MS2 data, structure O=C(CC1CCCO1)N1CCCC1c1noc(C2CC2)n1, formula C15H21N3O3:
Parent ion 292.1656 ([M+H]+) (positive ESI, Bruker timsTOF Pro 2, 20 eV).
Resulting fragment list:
70.065 = 58, 71.049 = 5, 180.114 = 91, 182.118 = 17, 292.166 = 100
Collision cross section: 167.9
